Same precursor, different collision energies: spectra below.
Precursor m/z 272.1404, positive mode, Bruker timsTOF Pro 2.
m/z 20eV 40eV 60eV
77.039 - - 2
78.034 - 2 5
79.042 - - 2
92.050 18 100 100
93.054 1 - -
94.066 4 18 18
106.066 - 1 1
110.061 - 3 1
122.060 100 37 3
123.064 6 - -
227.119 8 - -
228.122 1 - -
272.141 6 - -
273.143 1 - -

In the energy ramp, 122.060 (C7H8NO+) starts as the base peak and 92.050 (C6H6N+) ends as it.
So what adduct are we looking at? [M+H]+
Key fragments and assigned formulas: 122.060 C7H8NO+; 94.066 C6H8N+; 92.050 C6H6N+
Molecular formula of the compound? C15H17N3O2
Q: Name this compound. 2-{[(2-methoxypyridin-3-yl)methyl]amino}-2-phenylacetamide
Annotated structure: N(Cc1cccnc1OC)C(C(N)=O)c1ccccc1
